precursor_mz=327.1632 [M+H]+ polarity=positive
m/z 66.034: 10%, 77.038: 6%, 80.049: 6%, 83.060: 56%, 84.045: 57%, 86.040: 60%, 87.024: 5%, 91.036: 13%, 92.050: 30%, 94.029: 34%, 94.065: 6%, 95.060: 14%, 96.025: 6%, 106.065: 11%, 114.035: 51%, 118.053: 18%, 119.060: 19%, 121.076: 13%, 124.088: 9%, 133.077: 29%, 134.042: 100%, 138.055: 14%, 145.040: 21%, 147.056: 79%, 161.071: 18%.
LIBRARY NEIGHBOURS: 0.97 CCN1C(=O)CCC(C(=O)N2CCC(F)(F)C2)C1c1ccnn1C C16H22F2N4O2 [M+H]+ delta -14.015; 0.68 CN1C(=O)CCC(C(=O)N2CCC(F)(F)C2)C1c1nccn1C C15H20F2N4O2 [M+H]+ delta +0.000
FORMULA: C15H20F2N4O2
FRAGMENTS: 147.056 C8H7N2O+, 134.042 C5H6F2NO+, 86.040 C4H5FN+
RDBE: 7
GROUPS: amide; lactam; pyrrolidine; pyrazole
SMILES: CN1C(=O)CCC(C(=O)N2CCC(F)(F)C2)C1c1ccnn1C
NAME: (5S,6S)-5-(3,3-difluoropyrrolidine-1-carbonyl)-1-methyl-6-(1-methyl-1H-pyrazol-5-yl)piperidin-2-one
INSTRUMENT: Bruker timsTOF Pro 2
COLLISION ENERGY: 60 eV
CCS: 174.9
